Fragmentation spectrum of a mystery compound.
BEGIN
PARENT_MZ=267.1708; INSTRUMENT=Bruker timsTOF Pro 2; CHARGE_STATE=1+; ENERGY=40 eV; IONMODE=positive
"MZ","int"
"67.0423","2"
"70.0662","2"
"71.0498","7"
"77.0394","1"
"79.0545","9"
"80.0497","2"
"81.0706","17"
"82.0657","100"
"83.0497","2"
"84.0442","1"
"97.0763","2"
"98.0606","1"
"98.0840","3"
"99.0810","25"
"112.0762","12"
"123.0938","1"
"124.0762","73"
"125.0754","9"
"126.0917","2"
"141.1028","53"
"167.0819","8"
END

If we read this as [M+H]+, the neutral should be 267.1708 - 1.0073 = 266.1635 Da.
A 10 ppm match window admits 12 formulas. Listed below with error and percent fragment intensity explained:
C7H22N8OS -0.8 ppm, 71%
C14H22N2O3 +1.8 ppm, 97%
C7H19FN8O2 +7.6 ppm, 71%
Looks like C14H22N2O3 is the answer: fragments fit, +1.8 ppm, RDBE 5.
Annotated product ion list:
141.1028 C7H13N2O+, loss of C7H10O2
124.0762 C7H10NO+, loss of C7H13NO2
112.0762 C6H10NO+, loss of C8H13NO2
99.0810 C6H11O+, loss of C8H12N2O2
82.0657 C5H8N+, loss of C9H15NO3
81.0706 C6H9+, loss of C8H14N2O3
79.0545 C6H7+, loss of C8H16N2O3
Assign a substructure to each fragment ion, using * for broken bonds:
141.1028 *NCCc1c(C)noc1C
124.0762 *CCc1c(C)noc1C
112.0762 *Cc1c(C)noc1C
99.0810 *C1CCCOC1C
The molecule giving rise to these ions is Cc1noc(C)c1CCNC(=O)C1CCCOC1C (C14H22N2O3).
